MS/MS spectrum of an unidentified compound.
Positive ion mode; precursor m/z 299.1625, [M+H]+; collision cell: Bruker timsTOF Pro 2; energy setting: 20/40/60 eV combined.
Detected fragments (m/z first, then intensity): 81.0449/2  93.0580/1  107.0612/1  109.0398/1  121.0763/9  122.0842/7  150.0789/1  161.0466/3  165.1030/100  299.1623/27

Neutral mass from [M+H]+: 299.1625 - 1.0073 = 298.1552 Da.
Mass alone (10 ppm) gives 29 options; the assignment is C15H18N6O, error +3.4 ppm, RDBE 10.
Top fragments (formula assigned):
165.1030 C9H13N2O+, loss of C6H6N4
122.0842 C7H10N2+, loss of C8H9N4O
121.0763 C7H9N2+, loss of C8H10N4O
Taken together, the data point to 3-tert-butyl-1-methyl-N-{pyrazolo[1,5-a]pyrimidin-7-yl}-1H-pyrazole-5-carboxamide (C15H18N6O; Cn1nc(C(C)(C)C)cc1C(=O)Nc1ccnc2ccnn12).
